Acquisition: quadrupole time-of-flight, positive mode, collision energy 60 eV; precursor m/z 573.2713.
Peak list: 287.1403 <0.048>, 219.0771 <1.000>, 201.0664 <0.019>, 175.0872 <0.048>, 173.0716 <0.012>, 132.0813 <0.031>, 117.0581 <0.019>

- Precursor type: [2M+H]+
- MolecularFormula: C16H18N2O3
- Anyone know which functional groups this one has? ester; benzene ring; imidazole
- Structural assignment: Cc1c[nH]c(=O)n1-c1ccc(C(=O)OC2CCCC2)cc1
